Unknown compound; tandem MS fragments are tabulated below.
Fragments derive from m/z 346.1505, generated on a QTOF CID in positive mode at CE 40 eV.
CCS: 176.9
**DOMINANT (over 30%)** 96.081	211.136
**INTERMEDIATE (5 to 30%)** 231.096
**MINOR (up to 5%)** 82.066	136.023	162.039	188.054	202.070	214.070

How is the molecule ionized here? [M+H]+. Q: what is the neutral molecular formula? C17H20FN5S. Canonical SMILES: FCCn1ncnc1CN1CCCCC1c1nc2ccccc2s1.
